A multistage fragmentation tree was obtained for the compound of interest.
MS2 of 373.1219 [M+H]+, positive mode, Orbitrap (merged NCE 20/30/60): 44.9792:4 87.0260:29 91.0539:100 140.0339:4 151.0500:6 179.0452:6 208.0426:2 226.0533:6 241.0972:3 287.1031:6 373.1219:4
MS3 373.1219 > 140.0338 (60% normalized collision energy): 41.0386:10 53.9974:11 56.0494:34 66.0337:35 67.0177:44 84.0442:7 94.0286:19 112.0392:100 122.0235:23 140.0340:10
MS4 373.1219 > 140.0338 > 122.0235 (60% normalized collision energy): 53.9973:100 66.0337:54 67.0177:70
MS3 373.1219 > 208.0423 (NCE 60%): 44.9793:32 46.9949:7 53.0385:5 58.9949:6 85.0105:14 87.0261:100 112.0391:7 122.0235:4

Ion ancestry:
C19H21N2O4S+ -(C9H11NO2)-> C10H10NO2S+
What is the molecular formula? C19H20N2O4S. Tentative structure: O=C(CNC(=O)c1cccnc1OC1CCSC1)OCc1ccccc1.
